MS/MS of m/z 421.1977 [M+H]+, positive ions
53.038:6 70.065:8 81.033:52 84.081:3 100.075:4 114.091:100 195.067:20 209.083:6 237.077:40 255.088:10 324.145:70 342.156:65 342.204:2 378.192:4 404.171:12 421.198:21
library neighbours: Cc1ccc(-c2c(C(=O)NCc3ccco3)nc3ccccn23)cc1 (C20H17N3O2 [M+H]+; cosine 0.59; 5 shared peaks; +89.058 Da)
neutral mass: 420.1910
formula: C22H24N6O3
smiles: C1COCCN1CCn1c(N)c(C(=O)NCc2ccco2)c2nc3ccccc3nc21
instrument: Orbitrap ID-X
collision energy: merged NCE 20/30/60
